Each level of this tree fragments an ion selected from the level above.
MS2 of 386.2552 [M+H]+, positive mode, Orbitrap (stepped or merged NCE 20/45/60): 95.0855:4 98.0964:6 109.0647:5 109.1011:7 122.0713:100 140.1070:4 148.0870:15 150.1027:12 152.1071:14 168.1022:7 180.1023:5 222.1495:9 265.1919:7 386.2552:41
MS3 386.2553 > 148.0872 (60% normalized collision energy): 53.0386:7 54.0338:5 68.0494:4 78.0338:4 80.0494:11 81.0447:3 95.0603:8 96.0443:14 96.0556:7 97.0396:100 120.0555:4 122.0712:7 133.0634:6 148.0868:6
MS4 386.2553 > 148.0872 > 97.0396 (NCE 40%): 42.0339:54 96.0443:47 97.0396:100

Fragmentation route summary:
C21H32N5O2+ -(C13H22N2O2)-> C8H10N3+
{"formula": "C21H31N5O2", "smiles": "O=C1CC2(CCCC2)CC(=O)N1CCCCN1CCN(c2ncccn2)CC1", "name": "buspirone"}
